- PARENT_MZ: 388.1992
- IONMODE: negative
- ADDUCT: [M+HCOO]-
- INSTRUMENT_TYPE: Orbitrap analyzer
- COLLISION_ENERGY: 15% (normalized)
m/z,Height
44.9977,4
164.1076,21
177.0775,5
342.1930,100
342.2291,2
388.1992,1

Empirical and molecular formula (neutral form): C18H25N5O2. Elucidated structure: Cc1nc2n(n1)CC(NC(=O)Nc1cccc(OCC(C)C)c1)CC2.
